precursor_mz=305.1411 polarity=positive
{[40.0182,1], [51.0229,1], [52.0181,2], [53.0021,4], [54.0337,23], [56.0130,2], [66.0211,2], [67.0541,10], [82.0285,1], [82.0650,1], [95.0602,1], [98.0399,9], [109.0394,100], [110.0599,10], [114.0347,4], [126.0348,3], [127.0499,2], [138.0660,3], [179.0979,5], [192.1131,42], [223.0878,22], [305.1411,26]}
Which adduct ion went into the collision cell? [M+H]+. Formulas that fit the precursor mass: C7H19ClF2N8O (-0.1 ppm), C16H21N2O2P (-0.8 ppm), C15H17FN4O2 (+0.9 ppm), C12H18F2N4O3 (-2.9 ppm), C10H18ClFN8 (+3.7 ppm); 15 CHNOPSFCl formulas within 5 ppm. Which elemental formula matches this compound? C15H17FN4O2. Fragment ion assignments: 223.0878 C11H12FN2O2+; 192.1131 C10H14N3O+; 109.0394 C5H5N2O+; 67.0541 C5H7+; 54.0337 C3H4N+. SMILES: Cn1nccc1C(=O)N1CCC(COc2ccc(F)cn2)C1. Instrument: Orbitrap ID-X, MSn scans merged into one pseudo-MS2. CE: merged NCE 20/30/40/60.
